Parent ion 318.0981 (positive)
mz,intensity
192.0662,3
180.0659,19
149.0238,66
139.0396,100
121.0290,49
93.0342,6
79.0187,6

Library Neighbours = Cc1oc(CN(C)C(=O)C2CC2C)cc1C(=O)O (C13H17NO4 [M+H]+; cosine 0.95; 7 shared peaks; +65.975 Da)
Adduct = [M+H]+
Neutral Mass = 317.0899
Candidate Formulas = C12H12ClN9 (+1.3 ppm), C16H15NO6 (+2.8 ppm), C11H22Cl2FN3S (+4.0 ppm), C9H18ClF2N5OS (+6.2 ppm), C9H20FN3O4S2 (+9.1 ppm); 52 CHNOPSFCl formulas within 10 ppm
Formula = C16H15NO6
Smiles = Cc1oc(CN(C)C(=O)c2cccc3c2OCO3)cc1C(=O)O
Name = 5-{[1-(1,3-dioxaindan-4-yl)-N-methylformamido]methyl}-2-methylfuran-3-carboxylic acid
Instrument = Bruker timsTOF Pro 2
Collision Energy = stepped 20/40/60 eV
Ccs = 173.1
